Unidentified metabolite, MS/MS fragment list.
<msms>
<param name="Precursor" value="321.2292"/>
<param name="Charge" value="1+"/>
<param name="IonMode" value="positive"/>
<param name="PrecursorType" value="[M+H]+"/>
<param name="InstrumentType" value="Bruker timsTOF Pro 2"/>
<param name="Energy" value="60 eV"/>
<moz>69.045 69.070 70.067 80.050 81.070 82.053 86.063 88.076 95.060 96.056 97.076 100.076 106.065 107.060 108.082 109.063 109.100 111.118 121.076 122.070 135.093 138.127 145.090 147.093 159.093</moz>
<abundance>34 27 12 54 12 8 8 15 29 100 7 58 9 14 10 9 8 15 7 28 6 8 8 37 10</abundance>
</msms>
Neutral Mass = 320.2212
Fragments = 147.093 C9H11N2+, 122.070 C6H8N3+, 100.076 C5H10NO+, 96.056 C4H6N3+, 88.076 C4H10NO+, 80.050 C5H6N+, 69.070 C5H9+, 69.045 C3H5N2+
Formula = C17H28N4O2
Rdbe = 6
Smiles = CC1CCCC(Nc2cnn(CC(=O)N3CCOCC3)c2)C1C
